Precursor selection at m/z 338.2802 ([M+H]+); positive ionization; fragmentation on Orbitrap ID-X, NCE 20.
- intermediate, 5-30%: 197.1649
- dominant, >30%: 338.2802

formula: C19H35N3O2
fragments: 197.1649 C11H21N2O+
smiles: CC1CCCC(NC(=O)CN2CCN(CCC3CCOC3)CC2)C1
